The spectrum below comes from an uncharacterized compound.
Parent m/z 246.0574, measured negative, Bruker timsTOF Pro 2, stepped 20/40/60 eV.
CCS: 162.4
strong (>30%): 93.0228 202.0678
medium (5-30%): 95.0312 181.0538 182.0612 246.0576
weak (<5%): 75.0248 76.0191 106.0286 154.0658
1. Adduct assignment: [M-H]-
2. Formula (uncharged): C13H10FNO3
3. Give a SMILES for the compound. O=C(O)c1ccc(OCc2ccccc2F)nc1
4. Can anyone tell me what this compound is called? 6-[(2-fluorophenyl)methoxy]pyridine-3-carboxylic acid
